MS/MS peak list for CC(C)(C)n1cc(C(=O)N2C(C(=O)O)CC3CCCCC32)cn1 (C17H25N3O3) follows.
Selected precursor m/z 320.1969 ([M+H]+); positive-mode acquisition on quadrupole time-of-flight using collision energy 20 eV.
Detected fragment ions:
[
mass=95.025;height=26
mass=124.113;height=19
mass=151.087;height=100
mass=264.135;height=3
mass=274.192;height=6
mass=320.197;height=49
]
Collision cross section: 179.7
